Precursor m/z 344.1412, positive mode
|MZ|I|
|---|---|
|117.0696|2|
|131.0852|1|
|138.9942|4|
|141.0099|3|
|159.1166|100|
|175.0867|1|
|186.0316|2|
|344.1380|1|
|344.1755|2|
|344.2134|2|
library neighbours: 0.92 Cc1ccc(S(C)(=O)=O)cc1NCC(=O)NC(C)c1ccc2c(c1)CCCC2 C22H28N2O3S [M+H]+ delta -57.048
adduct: [M+H]+
formula: C20H22ClNO2
fragments: 159.1166 C12H15+; 138.9942 C7H4ClO+
smiles: c1cc(OCC(=O)NC(C)c2ccc3c(c2)CCCC3)ccc1Cl
instrument: Orbitrap ID-X
collision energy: NCE 30
